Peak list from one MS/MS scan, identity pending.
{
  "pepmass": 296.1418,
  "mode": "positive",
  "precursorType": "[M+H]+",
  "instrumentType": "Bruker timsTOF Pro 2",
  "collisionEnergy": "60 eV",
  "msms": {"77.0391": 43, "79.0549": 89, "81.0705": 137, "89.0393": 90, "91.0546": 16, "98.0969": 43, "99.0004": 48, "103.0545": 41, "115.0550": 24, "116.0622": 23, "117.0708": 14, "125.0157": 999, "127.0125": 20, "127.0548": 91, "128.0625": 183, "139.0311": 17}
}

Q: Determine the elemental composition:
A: C16H22ClNO2
Q: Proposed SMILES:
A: O=C(CCCc1ccc(Cl)cc1)NCC1CCCC1O
